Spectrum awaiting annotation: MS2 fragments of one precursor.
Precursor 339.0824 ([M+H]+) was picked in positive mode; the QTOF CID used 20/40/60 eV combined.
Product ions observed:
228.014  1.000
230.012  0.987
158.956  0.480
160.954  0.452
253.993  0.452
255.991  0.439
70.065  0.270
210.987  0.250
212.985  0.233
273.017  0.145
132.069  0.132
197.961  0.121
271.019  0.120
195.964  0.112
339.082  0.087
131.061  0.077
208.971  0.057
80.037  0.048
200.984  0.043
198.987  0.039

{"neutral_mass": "338.0742", "precursor_ion": "C14H20BrN4O+", "fragments": "253.993 C9H9BrN3O+; 228.014 C8H11BrN3+; 158.956 C4H4BrN2+", "diagnostic_ions": "70.065 = pyrrolinium (proline/pyrrolidine immonium)", "formula": "C14H19BrN4O", "rdbe": "7", "groups": "urea; pyrrolidine; pyrimidine; aryl bromide", "smiles": "CC(NC(=O)N1CCCC1c1ncc(Br)cn1)C1CC1"}
